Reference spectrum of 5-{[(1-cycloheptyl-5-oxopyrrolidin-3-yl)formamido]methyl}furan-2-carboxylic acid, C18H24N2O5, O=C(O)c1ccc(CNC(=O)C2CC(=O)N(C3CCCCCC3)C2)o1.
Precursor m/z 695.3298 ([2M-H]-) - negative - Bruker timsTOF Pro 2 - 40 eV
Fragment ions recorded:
(96.045, 43) = C5H6NO-|(206.119, 2) = C12H16NO2-|(207.077, 2) = C10H11N2O3-|(223.145, 38) = C12H19N2O2-|(303.172, 96) = C17H23N2O3-|(347.161, 100) = C18H23N2O5-
CCS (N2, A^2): 257.4
